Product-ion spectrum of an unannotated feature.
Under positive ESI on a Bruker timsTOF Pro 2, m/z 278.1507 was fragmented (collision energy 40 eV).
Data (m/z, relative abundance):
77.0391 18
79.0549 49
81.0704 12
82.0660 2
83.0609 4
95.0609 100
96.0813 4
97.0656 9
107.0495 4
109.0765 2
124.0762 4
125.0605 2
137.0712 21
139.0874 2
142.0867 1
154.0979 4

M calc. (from [M+H]+): 278.1507 - 1.0073 = 277.1434 Da
Accurate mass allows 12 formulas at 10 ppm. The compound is C14H19N3O3 (+2.8 ppm, 7 rings plus double bonds).
Here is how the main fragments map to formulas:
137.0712 C7H9N2O+, loss of C7H11NO2
124.0762 C7H10NO+, loss of C7H10N2O2
97.0656 C6H9O+, loss of C8H11N3O2
95.0609 C5H7N2+, loss of C9H13NO3
81.0704 C6H9+, loss of C8H11N3O3
79.0549 C6H7+, loss of C8H13N3O3
77.0391 C6H5+, loss of C8H15N3O3
Give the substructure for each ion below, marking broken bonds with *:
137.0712 *C(=O)CCc1cnn(C)c1
95.0609 *Cc1cnn(C)c1
81.0704 *C1CC(*)C2CC12
79.0549 *C1CC(*)C2CC12
Answer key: rac-(1R,2R,4S,5S)-4-[3-(1-methyl-1H-pyrazol-4-yl)propanamido]bicyclo[3.1.0]hexane-2-carboxylic acid (C14H19N3O3); SMILES Cn1cc(CCC(=O)NC2CC(C(=O)O)C3CC23)cn1
